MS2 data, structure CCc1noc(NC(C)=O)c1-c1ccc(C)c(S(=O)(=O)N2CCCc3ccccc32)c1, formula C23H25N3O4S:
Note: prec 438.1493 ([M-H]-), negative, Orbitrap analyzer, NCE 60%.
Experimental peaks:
41.9980	128	CNO-
58.0293	87	C2H4NO-
116.0499	542	C8H6N-
128.0499	89
142.0654	72
145.0529	35
146.0602	50
156.0811	139
157.0889	45	C11H11N-
159.0559	33
160.0394	97
171.0555	999
185.0707	47	C11H9N2O-
187.0632	55
189.0661	37
199.0865	31	C12H11N2O-
200.0942	51
203.0452	114
242.1050	745	C14H14N2O2-
257.0919	78
